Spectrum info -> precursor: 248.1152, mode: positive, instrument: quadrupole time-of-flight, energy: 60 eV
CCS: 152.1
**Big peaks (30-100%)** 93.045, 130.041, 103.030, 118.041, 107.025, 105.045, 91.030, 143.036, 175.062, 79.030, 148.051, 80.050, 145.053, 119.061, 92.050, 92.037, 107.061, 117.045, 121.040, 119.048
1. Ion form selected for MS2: [M+H]+
2. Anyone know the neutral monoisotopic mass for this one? 247.1069
3. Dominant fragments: 175.062 C8H7N4O+; 143.036 C7H3N4+; 118.041 C6H4N3+; 93.045 C5H5N2+; 79.030 C4H3N2+
4. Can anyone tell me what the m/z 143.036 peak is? C7H3N4+
5. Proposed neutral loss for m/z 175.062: C3H7NO
6. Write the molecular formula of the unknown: C11H13N5O2
7. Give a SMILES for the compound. Cc1noc2ncnc(N(CC(N)=O)C3CC3)c12
